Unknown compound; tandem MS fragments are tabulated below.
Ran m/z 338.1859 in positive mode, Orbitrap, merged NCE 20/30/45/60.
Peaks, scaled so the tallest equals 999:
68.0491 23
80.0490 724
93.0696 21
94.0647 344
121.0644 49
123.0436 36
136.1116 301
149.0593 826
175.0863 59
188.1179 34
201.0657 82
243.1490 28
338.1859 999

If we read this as [M+H]+, the neutral should be 338.1859 - 1.0073 = 337.1786 Da.
Searched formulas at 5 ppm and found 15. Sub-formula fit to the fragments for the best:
C10H21F2N9O2 0.0 ppm, 65%
C20H23N3O2 -1.2 ppm, 100%
C17H24FN3O3 -4.6 ppm, 97%
Given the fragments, C20H23N3O2 is the most plausible formula (-1.2 ppm; RDBE 11).
Annotated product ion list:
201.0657 C11H9N2O2+, loss of C9H15N
175.0863 C10H11N2O+, loss of C10H13NO
136.1116 C9H14N+, loss of C11H10N2O2
94.0647 C6H8N+, loss of C14H16N2O2
80.0490 C5H6N+, loss of C15H18N2O2
For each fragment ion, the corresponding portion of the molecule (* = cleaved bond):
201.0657 *C(=O)Nc1ccc2c(C)cc(=O)[nH]c2c1
175.0863 *Nc1ccc2c(C)cc(=O)[nH]c2c1
136.1116 *C(CC(C)C)n1cccc1
94.0647 *CC(*)n1cccc1
Identified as Cc1cc(=O)[nH]c2cc(NC(=O)C(CC(C)C)n3cccc3)ccc12 (molecular formula C20H23N3O2).
Isomeric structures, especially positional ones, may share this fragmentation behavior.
